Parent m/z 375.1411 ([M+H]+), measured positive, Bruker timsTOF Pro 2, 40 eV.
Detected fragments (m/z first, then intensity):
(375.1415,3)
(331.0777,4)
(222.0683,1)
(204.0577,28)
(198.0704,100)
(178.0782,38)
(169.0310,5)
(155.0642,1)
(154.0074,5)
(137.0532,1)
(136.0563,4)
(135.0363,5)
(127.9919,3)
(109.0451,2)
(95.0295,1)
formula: C17H19FN6OS
rdbe: 11
groups: amide; benzene ring; aryl fluoride
smiles: C(C)C(CC)c1nnc(NC(=O)c2nc(C)n(-c3ccc(F)cc3)n2)s1
name: 1-(4-fluorophenyl)-5-methyl-N-[5-(pentan-3-yl)-1,3,4-thiadiazol-2-yl]-1H-1,2,4-triazole-3-carboxamide
